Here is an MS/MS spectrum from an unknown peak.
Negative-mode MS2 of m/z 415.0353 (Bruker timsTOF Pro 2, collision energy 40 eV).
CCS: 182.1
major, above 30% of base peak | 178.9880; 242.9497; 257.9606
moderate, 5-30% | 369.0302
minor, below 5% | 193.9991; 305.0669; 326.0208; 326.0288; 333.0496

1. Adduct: [M+HCOO]-
2. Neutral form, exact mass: 370.0366
3. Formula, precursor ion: C14H15ClF3N2O5S-
4. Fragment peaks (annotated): 257.9606 C7H4ClF3NO2S-; 242.9497 C7H3ClF3O2S-; 178.9880 C7H3ClF3-
5. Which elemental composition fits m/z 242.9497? C7H3ClF3O2S-
6. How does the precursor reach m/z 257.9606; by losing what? C7H11NO3
7. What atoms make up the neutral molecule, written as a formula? C13H14ClF3N2O3S
8. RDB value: 6
9. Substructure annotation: amide; sulfonamide; benzene ring; piperidine; trifluoromethyl; aryl chloride
10. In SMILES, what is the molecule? NC(=O)C1CCN(S(=O)(=O)c2ccc(Cl)c(C(F)(F)F)c2)CC1
